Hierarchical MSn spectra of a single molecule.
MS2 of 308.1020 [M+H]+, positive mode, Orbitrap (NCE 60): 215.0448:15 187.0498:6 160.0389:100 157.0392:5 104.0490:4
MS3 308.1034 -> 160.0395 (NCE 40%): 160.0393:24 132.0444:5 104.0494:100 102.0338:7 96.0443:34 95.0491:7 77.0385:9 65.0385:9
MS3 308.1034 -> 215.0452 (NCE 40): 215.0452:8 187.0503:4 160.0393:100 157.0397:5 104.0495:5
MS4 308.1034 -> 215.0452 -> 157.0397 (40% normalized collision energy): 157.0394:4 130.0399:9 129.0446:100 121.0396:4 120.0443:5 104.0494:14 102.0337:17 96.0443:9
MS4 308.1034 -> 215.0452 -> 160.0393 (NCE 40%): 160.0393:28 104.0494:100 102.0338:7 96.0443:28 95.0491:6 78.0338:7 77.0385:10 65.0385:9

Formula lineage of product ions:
C17H14N3O3+ -(C6H7N)-> C11H7N2O3+ -(C2H2O2)-> C9H5N2O+
C17H14N3O3+ -(C6H7N)-> C11H7N2O3+ -(C2HNO)-> C9H6NO2+
Top-ranked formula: C17H13N3O3. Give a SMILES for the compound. c1ccc(NC(=O)c2cc3cc4c(cc3nc2N)OCO4)cc1.
